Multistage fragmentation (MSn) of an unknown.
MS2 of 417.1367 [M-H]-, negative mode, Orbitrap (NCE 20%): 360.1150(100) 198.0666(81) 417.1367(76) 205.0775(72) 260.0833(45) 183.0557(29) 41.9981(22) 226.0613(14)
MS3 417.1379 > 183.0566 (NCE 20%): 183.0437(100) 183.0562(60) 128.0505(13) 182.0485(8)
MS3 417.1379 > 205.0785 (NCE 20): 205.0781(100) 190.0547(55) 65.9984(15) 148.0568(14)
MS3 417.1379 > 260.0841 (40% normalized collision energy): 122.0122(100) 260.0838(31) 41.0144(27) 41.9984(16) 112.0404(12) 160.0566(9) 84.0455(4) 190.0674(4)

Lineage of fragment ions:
C23H18FN4O3- -(C12H11FN2O2)-> C11H7N2O-
C23H18FN4O3- -(C12H8N2O2)-> C11H10FN2O-
C23H18FN4O3- -(C10H7NO)-> C13H11FN3O2-
Question: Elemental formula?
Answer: C23H19FN4O3
Question: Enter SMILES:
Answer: C#CCNC(=O)c1cccc(-c2noc(C3CC(=O)N(C)C3c3ccc(F)cc3)n2)c1
